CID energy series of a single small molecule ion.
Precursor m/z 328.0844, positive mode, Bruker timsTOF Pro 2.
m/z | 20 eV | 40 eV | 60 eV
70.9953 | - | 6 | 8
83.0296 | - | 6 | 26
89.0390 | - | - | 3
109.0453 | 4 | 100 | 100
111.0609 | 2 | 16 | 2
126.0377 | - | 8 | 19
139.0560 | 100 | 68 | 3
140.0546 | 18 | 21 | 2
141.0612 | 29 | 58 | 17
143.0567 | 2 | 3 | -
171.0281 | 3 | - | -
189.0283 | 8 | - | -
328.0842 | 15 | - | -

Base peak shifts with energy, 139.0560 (C8H8FO+) first, then 109.0453 (C7H6F+) at the top of the ramp.
{"adduct": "[M+H]+", "formula": "C15H18FNO2S2", "smiles": "COc1ccc(F)cc1CS(=O)Cc1csc(C(C)C)n1"}
